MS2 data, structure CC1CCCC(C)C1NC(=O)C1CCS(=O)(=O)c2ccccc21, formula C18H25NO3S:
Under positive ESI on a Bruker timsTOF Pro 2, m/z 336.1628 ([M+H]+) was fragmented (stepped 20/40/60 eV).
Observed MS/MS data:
336.1636 100
181.0327 92
209.0275 61
226.0541 54
116.0629 39
135.0273 23
117.0704 23
115.0550 15
151.0222 14
111.1176 10
91.0549 10
134.0196 8
163.0221 6
69.0705 3
Collision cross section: 176.9
